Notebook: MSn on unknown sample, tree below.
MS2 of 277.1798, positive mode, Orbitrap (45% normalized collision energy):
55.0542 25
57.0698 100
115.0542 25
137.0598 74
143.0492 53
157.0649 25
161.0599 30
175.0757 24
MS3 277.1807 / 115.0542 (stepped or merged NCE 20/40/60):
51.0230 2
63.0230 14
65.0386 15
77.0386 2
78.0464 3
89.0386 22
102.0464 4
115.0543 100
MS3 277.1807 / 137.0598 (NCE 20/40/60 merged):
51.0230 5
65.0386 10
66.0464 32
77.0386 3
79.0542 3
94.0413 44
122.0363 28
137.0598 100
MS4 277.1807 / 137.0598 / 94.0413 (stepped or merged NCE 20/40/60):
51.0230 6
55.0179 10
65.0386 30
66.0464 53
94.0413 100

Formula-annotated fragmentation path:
C17H25O3+, minus C8H18O3 gives C9H7+
C17H25O3+, minus C9H16O gives C8H9O2+, minus C2H3O gives C6H6O+
1. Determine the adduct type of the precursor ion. [M+H]+
2. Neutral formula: C17H24O3
3. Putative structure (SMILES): CCCCCCCC(=O)C=Cc1ccc(O)c(OC)c1
